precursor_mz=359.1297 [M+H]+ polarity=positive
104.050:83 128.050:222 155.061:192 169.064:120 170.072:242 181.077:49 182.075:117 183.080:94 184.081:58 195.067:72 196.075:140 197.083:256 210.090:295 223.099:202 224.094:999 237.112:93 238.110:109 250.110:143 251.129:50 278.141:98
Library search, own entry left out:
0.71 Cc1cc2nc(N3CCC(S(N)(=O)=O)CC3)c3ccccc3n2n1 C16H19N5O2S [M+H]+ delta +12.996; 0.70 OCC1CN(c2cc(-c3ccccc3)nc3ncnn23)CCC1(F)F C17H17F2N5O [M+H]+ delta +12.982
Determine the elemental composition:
C16H18N6O2S
DBE:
11
Translate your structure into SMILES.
NS(=O)(=O)C1CCN(c2cc(-c3ccccc3)nc3ncnn23)CC1
Which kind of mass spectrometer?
Bruker timsTOF Pro 2
CE:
60 eV
CCS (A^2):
182.9
